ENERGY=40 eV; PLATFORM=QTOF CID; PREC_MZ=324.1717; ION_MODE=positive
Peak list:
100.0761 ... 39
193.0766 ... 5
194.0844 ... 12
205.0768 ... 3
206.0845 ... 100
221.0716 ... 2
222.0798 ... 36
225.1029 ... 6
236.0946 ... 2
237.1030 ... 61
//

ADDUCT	[M+H]+
CANDIDATE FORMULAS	C11H23ClFN7O (+2.3 ppm), C19H21N3O2 (+3.2 ppm), C15H27ClFNO3 (-6.0 ppm); 27 CHNOPSFCl formulas within 10 ppm
FORMULA	C19H21N3O2
FRAGMENTS	237.1030 C15H13N2O+, 206.0845 C14H10N2+, 100.0761 C5H10NO+
DIAGNOSTIC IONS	100.0761 = methylene-morpholinium
SMILES	COc1ccc(-n2c(CN3CCOCC3)nc3ccccc32)cc1
NAME	1-(4-methoxyphenyl)-2-[(morpholin-4-yl)methyl]-1H-1,3-benzodiazole
